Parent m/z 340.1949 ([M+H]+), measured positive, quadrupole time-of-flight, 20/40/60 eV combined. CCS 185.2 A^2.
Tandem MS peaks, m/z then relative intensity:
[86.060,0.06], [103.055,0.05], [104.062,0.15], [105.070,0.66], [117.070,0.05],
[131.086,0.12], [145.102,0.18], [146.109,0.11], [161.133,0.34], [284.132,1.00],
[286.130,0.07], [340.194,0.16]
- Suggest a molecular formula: C18H29NO3S
- Which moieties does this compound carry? amide; benzene ring
- Compound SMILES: CCCS(=O)(=O)C(C)C(=O)NCCc1ccc(C(C)(C)C)cc1
